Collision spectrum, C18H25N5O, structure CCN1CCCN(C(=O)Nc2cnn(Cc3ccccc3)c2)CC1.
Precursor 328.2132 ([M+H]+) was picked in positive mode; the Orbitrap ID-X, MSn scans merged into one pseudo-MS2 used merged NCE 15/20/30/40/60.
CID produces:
+++, above 30% of base peak: 58.0650 [C3H8N+], 129.1384 [C7H17N2+]
++, 5-30%: 44.0495 [C2H6N+], 72.0806 [C4H10N+], 86.0962 [C5H12N+], 101.1071 [C5H13N2+]
+, below 5%: 56.0494 [C3H6N+], 84.0806 [C5H10N+], 127.1227 [C7H15N2+]
